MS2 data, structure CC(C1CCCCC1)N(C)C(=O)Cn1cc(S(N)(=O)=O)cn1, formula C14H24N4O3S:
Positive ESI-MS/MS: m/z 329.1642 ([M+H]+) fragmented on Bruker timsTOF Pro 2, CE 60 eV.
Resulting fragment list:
69.071,0.09 = C5H9+ / 72.045,0.17 = C3H6NO+ / 80.037,0.12 = C4H4N2+ / 81.045,0.13 = C4H5N2+ / 99.056,0.10 / 160.018,1.00 / 165.091,0.09 / 202.029,0.16
Collision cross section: 184.2
